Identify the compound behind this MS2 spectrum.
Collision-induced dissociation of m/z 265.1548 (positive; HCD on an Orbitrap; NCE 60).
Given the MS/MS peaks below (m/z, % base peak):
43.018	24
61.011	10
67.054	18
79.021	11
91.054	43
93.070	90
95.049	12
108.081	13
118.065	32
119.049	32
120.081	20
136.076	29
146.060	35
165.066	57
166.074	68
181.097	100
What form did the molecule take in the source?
[M+H]+
Which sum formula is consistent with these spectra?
C14H20N2O3
Canonical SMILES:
CC(C)c1cc(C(=O)NC2(C)CCOC2)cc(=O)[nH]1
